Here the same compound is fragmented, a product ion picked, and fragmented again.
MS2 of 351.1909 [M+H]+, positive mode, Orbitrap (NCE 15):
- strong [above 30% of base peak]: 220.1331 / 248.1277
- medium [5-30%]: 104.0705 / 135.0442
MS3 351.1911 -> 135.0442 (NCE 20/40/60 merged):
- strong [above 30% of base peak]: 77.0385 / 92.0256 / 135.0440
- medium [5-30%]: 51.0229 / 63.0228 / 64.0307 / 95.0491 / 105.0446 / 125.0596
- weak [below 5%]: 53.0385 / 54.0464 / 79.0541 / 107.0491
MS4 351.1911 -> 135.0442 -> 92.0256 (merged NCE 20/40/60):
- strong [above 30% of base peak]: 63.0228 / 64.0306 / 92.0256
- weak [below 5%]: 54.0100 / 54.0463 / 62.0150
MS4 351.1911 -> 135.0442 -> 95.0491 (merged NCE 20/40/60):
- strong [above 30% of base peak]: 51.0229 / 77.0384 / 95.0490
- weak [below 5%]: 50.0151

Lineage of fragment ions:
C18H27N2O5+ -(C10H20N2O3)-> C8H7O2+ -(C2H3O)-> C6H4O+
C18H27N2O5+ -(C10H20N2O3)-> C8H7O2+ -(C2O)-> C6H7O+
{"formula": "C18H26N2O5", "smiles": "COC(=O)CCNC(=O)C(CC(C)C)NC(=O)c1ccc(OC)cc1"}
